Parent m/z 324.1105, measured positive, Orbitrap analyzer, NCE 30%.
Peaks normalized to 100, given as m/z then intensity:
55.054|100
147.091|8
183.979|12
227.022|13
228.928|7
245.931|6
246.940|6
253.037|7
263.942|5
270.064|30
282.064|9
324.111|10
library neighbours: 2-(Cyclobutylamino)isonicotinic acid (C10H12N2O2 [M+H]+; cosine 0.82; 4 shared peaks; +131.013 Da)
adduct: [M+H]+
formula: C15H18ClN3O3
smiles: O=C(c1ccc([N+](=O)[O-])cc1Cl)N1CCN(CC2CC2)CC1
